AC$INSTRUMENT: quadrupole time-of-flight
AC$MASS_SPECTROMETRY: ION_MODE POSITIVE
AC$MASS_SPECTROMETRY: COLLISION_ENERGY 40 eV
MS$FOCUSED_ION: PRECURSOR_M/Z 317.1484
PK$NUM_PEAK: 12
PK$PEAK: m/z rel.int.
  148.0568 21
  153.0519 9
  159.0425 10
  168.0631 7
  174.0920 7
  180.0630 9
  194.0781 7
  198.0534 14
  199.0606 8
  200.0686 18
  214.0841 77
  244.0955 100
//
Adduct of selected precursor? [M+H]+. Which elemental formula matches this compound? C15H19F3N2O2. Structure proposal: CCNC(=O)CN1CCOC(c2ccccc2C(F)(F)F)C1.
